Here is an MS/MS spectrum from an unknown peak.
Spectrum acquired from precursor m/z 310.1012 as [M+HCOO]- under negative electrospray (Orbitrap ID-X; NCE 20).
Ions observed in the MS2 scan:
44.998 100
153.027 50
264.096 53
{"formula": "C13H13F2N3O", "smiles": "O=C(CCn1cnc2cc(F)c(F)cc21)NC1CC1"}
